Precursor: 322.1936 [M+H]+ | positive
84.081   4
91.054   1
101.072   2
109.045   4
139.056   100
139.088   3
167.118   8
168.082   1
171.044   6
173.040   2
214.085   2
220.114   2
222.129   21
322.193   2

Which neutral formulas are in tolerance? C17H24FN3O2 (+3.3 ppm), C12H25ClFN7 (+6.0 ppm), C12H24F5N3O (+7.4 ppm); 19 CHNOPSFCl formulas within 10 ppm. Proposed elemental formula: C17H24FN3O2. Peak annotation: 222.129 C13H17FNO+, 167.118 C9H15N2O+, 139.056 C8H8FO+, 109.045 C7H6F+, 84.081 C5H10N+. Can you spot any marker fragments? 109.045 = fluorobenzyl, 84.081 = tetrahydropyridinium (piperidine type). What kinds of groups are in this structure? methoxy; tertiary amine; urea; benzene ring; piperidine; aryl fluoride. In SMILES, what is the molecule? c1ccc(CN2CCC(N3CCCNC3=O)CC2)c(F)c1OC. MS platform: Bruker timsTOF Pro 2. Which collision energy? 40 eV. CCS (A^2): 173.5.
